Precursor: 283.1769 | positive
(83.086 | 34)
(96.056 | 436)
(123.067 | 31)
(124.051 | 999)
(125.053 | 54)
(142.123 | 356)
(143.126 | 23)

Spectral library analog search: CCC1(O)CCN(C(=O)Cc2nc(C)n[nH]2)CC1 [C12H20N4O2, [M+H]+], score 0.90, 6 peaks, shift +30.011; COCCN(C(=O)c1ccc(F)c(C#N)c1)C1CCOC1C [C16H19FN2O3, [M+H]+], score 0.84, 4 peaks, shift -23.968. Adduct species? [M+H]+. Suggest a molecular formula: C13H22N4O3. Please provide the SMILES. Cc1n[nH]c(CC(=O)NCC(CC(=O)O)CC(C)C)n1. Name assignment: (3S)-5-methyl-3-{[2-(3-methyl-1H-1,2,4-triazol-5-yl)acetamido]methyl}hexanoic acid. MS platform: Bruker timsTOF Pro 2. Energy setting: 40 eV. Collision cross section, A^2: 173.3.
